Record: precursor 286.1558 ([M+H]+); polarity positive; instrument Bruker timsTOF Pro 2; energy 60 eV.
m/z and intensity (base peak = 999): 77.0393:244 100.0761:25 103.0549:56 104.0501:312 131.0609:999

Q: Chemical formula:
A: C16H19N3O2
Q: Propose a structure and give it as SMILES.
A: O=C(Cc1n[nH]c2ccccc12)N1CCOC2(CCC2)C1
